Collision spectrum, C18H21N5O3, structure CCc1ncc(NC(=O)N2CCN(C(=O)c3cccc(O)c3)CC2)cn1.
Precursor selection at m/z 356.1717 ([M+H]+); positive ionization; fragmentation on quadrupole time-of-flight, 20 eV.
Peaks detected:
121.0289 576 C7H5O2+
150.0668 697 C7H8N3O+
207.1133 697 C11H15N2O2+
233.0925 143 C12H13N2O3+
356.1722 999 C18H22N5O3+
CCS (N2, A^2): 181.6
